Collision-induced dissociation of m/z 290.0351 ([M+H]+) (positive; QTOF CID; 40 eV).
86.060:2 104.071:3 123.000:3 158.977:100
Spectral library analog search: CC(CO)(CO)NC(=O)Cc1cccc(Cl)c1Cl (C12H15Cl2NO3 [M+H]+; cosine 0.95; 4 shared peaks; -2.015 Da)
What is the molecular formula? C12H13Cl2NO3
Major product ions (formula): 158.977 C7H5Cl2+, 123.000 C7H4Cl+, 104.071 C4H10NO2+
Neutral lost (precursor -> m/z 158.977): C5H9NO3
Connectivity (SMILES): c1cc(Cl)cc(Cl)c1CC(=O)N(C)CCC(=O)O
Identify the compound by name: 3-[2-(2,4-dichlorophenyl)-N-methylacetamido]propanoic acid
